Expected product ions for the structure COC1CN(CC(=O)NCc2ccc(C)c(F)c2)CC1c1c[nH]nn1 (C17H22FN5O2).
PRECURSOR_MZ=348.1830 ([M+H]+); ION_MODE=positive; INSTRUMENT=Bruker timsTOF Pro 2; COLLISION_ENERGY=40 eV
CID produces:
m/z 181.109, 100 | 149.083, 20 | 124.076, 6 | 123.061, 37 | 122.085, 6 | 121.077, 14 | 108.069, 9 | 94.066, 9 | 92.050, 5 | 86.060, 5 | 80.050, 7.
